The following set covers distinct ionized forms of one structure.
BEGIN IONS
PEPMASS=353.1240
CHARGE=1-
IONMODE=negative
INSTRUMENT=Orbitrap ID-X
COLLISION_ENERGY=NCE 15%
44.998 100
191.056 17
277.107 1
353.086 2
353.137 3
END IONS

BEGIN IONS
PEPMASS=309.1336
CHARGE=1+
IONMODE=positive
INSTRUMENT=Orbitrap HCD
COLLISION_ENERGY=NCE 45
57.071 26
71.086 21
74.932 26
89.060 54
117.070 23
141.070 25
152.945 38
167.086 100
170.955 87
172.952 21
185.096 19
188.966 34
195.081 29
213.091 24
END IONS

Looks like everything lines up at 308.1258 from 353.1240 as [M+HCOO]-, 308.1263 from 309.1336 as [M+H]+ neutral.
FORMULA: C16H20O6
FRAGMENTS: from the [M+H]+ precursor, 213.091 C14H13O2+, 195.081 C14H11O+, 167.086 C13H11+, 141.070 C11H9+, 89.060 C4H9O2+
CLASS: Terpene lactones
NP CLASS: Terpenoids; Sesquiterpenoids
SMILES: C12C(=C)C(=O)OCC1(C=C)CC(O)C(C(=C)C(=O)OC)C2O
NAME: 12-Methoxyvernolepin
REPORTED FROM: Baccharoides lasiopus
